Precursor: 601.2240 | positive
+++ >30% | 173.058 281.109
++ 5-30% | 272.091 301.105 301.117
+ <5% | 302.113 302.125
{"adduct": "[2M+H]+", "formula": "C14H15F3N2O2", "smiles": "Cc1cc(C(F)(F)F)ccc1CNC(=O)C1CNC(=O)C1", "instrument": "Bruker timsTOF Pro 2", "collision_energy": "40 eV", "ccs": "221.6"}
